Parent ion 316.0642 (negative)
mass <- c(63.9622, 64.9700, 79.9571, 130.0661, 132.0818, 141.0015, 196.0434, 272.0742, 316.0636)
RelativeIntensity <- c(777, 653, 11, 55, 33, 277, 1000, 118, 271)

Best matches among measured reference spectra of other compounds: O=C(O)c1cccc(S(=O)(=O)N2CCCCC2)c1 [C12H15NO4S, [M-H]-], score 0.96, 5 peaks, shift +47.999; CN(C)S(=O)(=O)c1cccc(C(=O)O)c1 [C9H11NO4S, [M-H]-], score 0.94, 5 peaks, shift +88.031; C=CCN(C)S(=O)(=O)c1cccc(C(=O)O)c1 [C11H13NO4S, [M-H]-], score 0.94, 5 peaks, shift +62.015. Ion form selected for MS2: [M-H]-. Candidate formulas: C14H17F2NOS2 (-1.5 ppm), C16H15NO4S (-2.2 ppm), C8H17ClFN5O3S (-3.1 ppm); 29 CHNOPSFCl formulas within 5 ppm. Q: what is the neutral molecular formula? C16H15NO4S. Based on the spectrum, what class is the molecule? Tetrahydroisoquinolines. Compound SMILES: O=C(O)c1cccc(S(=O)(=O)N2CCc3ccccc3C2)c1. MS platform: Orbitrap ID-X, MSn scans merged into one pseudo-MS2. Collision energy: stepped or merged NCE 20/30/40/60.
